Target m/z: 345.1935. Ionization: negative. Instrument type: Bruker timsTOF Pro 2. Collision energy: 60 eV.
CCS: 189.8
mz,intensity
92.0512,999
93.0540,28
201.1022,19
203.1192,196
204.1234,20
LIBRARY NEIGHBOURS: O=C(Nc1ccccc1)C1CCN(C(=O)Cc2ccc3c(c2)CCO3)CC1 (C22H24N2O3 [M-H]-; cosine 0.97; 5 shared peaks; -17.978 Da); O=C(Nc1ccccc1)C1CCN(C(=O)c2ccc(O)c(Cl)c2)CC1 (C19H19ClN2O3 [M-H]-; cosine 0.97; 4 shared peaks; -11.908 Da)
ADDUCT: [M-H]-
FORMULA: C18H26N4O3
PRECURSOR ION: C18H25N4O3-
FRAGMENTS: 203.1192 C12H15N2O-, 92.0512 C6H6N-
SMILES: CC(NC(=O)N1CCC(C(=O)Nc2ccccc2)CC1)C(=O)N(C)C
